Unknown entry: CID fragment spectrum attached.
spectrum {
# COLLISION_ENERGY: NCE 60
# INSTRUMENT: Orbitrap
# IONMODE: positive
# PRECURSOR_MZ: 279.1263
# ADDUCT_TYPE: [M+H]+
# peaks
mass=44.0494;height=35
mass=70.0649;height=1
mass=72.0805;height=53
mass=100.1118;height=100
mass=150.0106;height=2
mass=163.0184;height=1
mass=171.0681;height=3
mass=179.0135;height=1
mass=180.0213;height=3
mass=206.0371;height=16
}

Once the [M+H]+ adduct is accounted for, M = 279.1263 - 1.0073 = 278.1190 Da.
5 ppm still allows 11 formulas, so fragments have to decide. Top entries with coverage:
C10H16F2N4O3 -0.1 ppm, 99%
C8H18F4N4S +0.7 ppm, 97%
C15H19ClN2O +1.6 ppm, 99%
C14H19N2O2P +2.2 ppm, 99%
C13H15FN4O2 +4.0 ppm, 99%
The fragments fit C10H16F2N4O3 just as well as C15H19ClN2O, but the true formula is C15H19ClN2O (+1.6 ppm, RDBE 7).
Taking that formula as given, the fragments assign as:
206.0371 C11H9ClNO+, loss of diethylamine (C4H11N)
180.0213 C9H7ClNO+, loss of C6H13N
100.1118 C6H14N+, loss of C9H6ClNO
72.0805 C4H10N+, loss of C11H10ClNO
44.0494 C2H6N+, loss of C13H14ClNO
Substructure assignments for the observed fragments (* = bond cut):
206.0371 *CCOc1ccc(Cl)c2cccnc12
180.0213 *Oc1ccc(Cl)c2cccnc12
100.1118 *CCN(CC)CC
72.0805 *N(CC)CC
Structure: CCN(CC)CCOc1ccc(Cl)c2cccnc12 (C15H19ClN2O).
